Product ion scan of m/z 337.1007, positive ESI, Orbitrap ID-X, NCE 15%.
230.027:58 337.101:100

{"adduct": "[M+H]+", "formula": "C19H16N2O2S", "fragments": "230.027 C12H8NO2S+", "groups": "amide, benzene ring, thiophene", "smiles": "Cc1cccc(NC(=O)c2cccc(NC(=O)c3cccs3)c2)c1"}
